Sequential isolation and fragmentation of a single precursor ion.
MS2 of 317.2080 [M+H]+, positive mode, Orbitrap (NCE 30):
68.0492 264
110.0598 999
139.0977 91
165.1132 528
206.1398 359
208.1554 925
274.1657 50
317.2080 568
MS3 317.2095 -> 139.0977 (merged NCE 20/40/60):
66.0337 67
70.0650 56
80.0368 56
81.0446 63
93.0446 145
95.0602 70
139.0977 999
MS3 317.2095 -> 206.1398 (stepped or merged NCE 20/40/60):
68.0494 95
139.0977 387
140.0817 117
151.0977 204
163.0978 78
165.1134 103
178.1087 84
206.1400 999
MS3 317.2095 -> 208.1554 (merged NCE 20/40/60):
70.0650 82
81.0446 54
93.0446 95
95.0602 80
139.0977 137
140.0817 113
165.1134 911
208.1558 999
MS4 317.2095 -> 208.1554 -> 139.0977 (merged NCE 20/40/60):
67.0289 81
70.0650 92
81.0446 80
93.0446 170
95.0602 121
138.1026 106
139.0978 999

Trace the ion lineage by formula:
C16H25N6O+ -(C10H14N2O)-> C6H11N4+
C16H25N6O+ -(C6H9NO)-> C10H16N5+
C16H25N6O+ -(C6H7NO)-> C10H18N5+ -(C4H7N)-> C6H11N4+
Q: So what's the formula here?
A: C16H24N6O
Q: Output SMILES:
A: Cc1noc(C)c1CN1CCN(c2nccc(N(C)C)n2)CC1
